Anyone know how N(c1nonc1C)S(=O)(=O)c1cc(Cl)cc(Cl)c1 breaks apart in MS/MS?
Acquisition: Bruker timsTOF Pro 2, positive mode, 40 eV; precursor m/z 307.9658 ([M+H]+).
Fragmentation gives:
strong (>30%): 144.9614 [C6H3Cl2+]
medium (5-30%): 172.9676 108.9843 [C6H2Cl+]
weak (<5%): 162.9739
Collision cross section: 164.2
